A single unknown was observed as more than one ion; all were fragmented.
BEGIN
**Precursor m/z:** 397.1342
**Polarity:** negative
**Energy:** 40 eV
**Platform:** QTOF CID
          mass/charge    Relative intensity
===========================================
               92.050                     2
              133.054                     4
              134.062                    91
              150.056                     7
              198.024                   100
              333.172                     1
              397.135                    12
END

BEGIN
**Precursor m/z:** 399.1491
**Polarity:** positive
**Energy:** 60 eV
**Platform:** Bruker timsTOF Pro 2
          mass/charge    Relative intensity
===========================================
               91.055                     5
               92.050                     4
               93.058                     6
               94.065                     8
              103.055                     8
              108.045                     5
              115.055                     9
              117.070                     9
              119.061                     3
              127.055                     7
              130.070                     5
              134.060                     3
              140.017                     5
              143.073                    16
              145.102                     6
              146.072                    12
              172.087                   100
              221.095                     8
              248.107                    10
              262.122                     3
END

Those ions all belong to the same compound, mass 398.1415 from 397.1342 as [M-H]-; 398.1418 from 399.1491 as [M+H]+.
{"formula": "C20H22N4O3S", "fragments": "from the [M+H]+ precursor, 172.087 C10H10N3+, 117.070 C9H9+, 103.055 C8H7+, 94.065 C6H8N+, 93.058 C6H7N+", "smiles": "CCCc1ccc(-c2cc(NS(=O)(=O)c3ccc(NC(C)=O)cc3)[nH]n2)cc1"}
